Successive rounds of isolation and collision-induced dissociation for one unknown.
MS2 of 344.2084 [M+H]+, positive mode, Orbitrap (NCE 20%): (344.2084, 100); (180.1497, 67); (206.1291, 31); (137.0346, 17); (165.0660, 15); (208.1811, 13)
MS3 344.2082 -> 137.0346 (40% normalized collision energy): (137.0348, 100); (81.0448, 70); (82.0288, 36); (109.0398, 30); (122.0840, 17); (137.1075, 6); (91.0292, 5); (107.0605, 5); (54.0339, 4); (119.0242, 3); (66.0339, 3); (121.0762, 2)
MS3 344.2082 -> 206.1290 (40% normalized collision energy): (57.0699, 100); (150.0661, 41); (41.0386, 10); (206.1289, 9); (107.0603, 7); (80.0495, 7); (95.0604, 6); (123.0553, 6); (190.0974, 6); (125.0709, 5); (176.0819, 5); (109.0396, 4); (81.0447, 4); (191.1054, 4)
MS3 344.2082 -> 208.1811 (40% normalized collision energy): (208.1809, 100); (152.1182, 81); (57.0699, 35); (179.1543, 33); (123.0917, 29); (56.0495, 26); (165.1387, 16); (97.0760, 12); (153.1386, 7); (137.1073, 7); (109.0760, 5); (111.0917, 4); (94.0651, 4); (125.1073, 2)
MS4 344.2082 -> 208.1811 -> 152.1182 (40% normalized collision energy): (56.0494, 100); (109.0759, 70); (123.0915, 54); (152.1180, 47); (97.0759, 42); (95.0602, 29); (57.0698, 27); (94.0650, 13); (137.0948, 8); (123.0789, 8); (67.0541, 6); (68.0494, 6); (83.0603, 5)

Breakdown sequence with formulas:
C18H26N5O2+ -(C12H21N3)-> C6H5N2O2+
C18H26N5O2+ -(C7H10N2O)-> C11H16N3O+
Formula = C18H25N5O2
Smiles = CCOc1ncccc1NC(=O)N1CCn2nc(C(C)(C)C)cc2C1
